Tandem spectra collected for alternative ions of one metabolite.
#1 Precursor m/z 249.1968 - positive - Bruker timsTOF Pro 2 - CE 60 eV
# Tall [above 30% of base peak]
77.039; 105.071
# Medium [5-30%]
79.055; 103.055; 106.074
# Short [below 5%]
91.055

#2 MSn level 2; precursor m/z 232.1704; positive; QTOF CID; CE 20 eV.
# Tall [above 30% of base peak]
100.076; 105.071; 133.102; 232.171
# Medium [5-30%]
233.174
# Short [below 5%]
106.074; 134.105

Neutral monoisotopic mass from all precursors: 248.1895 from 249.1968 as [M+H]+, 248.1897 from 232.1704 as [M+H-NH3]+.
Q: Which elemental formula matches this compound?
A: C15H24N2O
Q: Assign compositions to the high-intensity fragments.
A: from the [M+H]+ precursor, 105.071 C8H9+, 103.055 C8H7+, 79.055 C6H7+, 77.039 C6H5+
Q: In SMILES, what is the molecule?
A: Cc1ccc(CC(C)N(C)C(=O)CCCN)cc1
